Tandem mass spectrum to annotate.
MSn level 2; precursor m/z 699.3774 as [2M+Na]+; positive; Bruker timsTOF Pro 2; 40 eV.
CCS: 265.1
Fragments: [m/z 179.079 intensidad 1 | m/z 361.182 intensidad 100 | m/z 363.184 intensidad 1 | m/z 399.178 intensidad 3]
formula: C14H25F3N4O2
smiles: C1(C)CN(C(=O)NCC(=O)NC(C)(C)C)CCN1CC(F)(F)F
